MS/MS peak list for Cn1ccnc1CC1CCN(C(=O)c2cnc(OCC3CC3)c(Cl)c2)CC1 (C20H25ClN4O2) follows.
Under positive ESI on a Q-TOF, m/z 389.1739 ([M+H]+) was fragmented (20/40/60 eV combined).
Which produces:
(72.9850,2)
(127.9905,8)
(155.9856,46)
(163.1240,12)
(180.1504,14)
(210.0325,8)
(335.1278,32)
(389.1753,100)
CCS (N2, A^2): 200.8
